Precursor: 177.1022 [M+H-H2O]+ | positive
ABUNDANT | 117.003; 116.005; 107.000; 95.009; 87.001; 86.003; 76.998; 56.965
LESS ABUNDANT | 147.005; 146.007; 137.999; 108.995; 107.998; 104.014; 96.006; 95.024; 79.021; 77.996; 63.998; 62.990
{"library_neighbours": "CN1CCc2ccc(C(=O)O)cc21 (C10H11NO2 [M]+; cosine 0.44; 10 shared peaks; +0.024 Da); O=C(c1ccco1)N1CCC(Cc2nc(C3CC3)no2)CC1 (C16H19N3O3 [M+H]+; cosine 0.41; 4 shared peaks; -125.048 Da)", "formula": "C10H14N2O2", "smiles": "O=C(O)c1ccn(C2CCCCC2)n1", "instrument": "Orbitrap ID-X, MSn scans merged into one pseudo-MS2", "collision_energy": "stepped or merged NCE 15/20/40/60"}
